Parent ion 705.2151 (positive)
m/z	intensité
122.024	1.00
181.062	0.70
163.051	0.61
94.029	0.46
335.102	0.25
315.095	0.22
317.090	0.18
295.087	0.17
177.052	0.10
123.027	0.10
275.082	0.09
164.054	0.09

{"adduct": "[2M+H]+", "formula": "C17H15F3N2O3", "smiles": "[nH]1c(C(=O)N2CC(O)CC2c2cccc(C(F)(F)F)c2)cccc1=O", "instrument": "Bruker timsTOF Pro 2", "collision_energy": "60 eV", "ccs": "241.6"}
